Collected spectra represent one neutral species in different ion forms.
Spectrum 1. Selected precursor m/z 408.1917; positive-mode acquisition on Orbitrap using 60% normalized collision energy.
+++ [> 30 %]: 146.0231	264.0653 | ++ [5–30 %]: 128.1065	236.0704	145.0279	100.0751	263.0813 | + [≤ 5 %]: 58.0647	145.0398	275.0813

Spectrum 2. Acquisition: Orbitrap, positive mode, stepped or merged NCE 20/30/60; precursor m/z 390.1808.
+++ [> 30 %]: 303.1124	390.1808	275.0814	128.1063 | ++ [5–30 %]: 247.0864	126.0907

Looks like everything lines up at 407.1844 from 408.1917 as [M+H]+; 407.1841 from 390.1808 as [M+H-H2O]+ neutral.
{"formula": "C23H25N3O4", "fragments": "from the [M+H-H2O]+ precursor, 303.1124 C19H15N2O2+; 275.0814 C17H11N2O2+; 247.0864 C16H11N2O+; 128.1063 C7H14NO+; 126.0907 C7H12NO+", "smiles": "O=C(Nc1ccccc1C(=O)NCCCN1CCOCC1)c1cc2ccccc2o1"}
